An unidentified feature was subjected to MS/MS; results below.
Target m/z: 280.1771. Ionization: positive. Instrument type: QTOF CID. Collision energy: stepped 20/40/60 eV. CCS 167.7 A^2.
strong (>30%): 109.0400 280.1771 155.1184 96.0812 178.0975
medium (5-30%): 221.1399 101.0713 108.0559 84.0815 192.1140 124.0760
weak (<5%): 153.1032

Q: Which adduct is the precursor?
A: [M+H]+
Q: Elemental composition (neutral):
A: C13H21N5O2
Q: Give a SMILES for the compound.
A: CNC(=O)CN1CCC(NC(=O)c2cn(C)cn2)CC1
